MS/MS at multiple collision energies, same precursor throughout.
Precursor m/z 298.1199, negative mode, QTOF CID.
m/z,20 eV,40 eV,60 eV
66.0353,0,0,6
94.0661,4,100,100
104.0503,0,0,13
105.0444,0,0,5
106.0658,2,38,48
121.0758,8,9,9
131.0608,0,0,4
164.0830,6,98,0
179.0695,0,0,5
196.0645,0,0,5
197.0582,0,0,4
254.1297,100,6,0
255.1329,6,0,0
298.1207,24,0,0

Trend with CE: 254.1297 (C15H16N3O-) dominant early, 94.0661 (C6H8N-) dominant late.
adduct	[M-H]-
fragments	254.1297 C15H16N3O-, 164.0830 C8H10N3O-, 106.0658 C7H8N-, 104.0503 C7H6N-, 94.0661 C6H8N-
formula	C16H17N3O3
smiles	Cc1ccc(NC(=O)c2c(C3CC3)cnn2C)cc1C(=O)O
name	5-(4-cyclopropyl-1-methyl-1H-pyrazole-5-amido)-2-methylbenzoic acid
